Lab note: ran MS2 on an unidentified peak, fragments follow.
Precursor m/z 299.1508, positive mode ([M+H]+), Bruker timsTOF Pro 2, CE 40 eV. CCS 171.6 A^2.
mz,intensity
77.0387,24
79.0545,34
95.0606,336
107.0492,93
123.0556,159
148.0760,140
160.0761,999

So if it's [M+H]+, the molecule itself is 299.1508 - 1.0073 = 298.1435 Da.
10 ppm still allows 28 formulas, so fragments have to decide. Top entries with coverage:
C9H18N10S -0.5 ppm, 100%
C16H18N4O2 +1.8 ppm, 100%
C11H19ClN8 +4.7 ppm, 100%
Fragment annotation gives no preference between C16H18N4O2 and C9H18N10S; C16H18N4O2 is the formula (+1.8 ppm, RDBE 10).
Which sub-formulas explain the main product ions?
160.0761 C10H10NO+, loss of C6H9N3O
148.0760 C9H10NO+, loss of C7H9N3O
123.0556 C6H7N2O+, loss of C10H12N2O
95.0606 C5H7N2+, loss of C11H12N2O2
Confirmed: Cc1cc(CC(=O)NCCc2nc3c(C)cccc3o2)n[nH]1 (C16H18N4O2).
